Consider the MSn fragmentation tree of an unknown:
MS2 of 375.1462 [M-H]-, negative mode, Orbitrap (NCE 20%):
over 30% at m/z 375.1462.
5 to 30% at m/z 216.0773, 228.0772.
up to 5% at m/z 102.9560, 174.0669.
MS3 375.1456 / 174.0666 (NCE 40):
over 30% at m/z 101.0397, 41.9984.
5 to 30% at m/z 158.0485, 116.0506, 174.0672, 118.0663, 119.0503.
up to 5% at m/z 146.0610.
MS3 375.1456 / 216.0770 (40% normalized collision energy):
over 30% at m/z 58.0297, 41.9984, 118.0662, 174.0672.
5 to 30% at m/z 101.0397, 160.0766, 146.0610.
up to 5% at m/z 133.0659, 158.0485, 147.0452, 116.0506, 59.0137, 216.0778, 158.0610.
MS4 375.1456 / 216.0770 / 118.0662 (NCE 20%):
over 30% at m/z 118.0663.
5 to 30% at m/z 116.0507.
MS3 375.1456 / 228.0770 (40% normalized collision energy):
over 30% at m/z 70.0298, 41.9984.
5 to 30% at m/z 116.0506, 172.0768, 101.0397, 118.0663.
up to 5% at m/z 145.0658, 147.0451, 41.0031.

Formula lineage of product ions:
C21H19N4O3-, minus C12H11NO2 gives C9H8N3O-
C21H19N4O3-, minus C10H9NO gives C11H10N3O2-, minus C3H2N2O2 gives C8H8N-
C21H19N4O3-, minus C9H9NO gives C12H10N3O2-
{"formula": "C21H20N4O3", "smiles": "O=C(CCC1Cc2ccccc2NC1=O)Nc1c(-c2ccccc2)[nH][nH]c1=O"}
